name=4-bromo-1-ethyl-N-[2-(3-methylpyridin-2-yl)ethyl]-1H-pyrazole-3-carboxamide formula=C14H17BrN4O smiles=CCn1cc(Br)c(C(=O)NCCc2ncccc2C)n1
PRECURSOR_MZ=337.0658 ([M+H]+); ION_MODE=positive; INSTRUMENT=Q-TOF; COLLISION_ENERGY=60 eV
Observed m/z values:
```text
65.039 : 0.02
77.039 : 0.03 "C6H5+"
92.050 : 0.42 "C6H6N+"
116.934 : 0.05
117.929 : 0.02
118.066 : 0.04 "C8H8N+"
120.081 : 1.00 "C8H10N+"
172.935 : 0.66 "C4H2BrN2O+"
200.967 : 0.14 "C6H6BrN2O+"
```
